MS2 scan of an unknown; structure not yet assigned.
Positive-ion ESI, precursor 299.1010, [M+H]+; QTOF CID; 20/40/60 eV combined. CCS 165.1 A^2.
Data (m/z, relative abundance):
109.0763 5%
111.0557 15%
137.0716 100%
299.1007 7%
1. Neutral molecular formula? C14H13F3N2O2
2. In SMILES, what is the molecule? Cc1cnn(CCOc2ccc(C(F)(F)F)cc2)c(=O)c1
